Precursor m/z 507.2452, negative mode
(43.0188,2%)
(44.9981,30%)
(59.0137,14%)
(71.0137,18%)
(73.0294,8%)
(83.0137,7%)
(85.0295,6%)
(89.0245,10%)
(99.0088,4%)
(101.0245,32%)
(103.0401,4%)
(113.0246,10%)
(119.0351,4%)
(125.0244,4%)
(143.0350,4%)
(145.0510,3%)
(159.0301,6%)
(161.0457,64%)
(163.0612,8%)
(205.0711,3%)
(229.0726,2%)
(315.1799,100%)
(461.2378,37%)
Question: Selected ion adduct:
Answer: [M+HCOO]-
Question: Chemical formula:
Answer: C22H38O10
Question: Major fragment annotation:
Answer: 461.2378 C22H37O10-, 161.0457 C6H9O5-, 101.0245 C4H5O3-, 71.0137 C3H3O2-, 44.9981 CHO2-
Question: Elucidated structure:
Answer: CC1=CCC(C(C)(C)OC2OC(COC3OC(C)C(O)C(O)C3O)C(O)C(O)C2O)CC1
Question: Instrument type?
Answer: Orbitrap ID-X
Question: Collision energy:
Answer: NCE 30%
